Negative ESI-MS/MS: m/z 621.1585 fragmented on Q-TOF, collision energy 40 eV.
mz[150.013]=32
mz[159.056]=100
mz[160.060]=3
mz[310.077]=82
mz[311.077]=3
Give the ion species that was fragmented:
[2M-H]-
Give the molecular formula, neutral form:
C15H13N5OS
Double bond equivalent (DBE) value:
12
Give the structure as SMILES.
CC(Nc1ncnc2sccc12)c1ccc2[nH]c(=O)[nH]c2c1
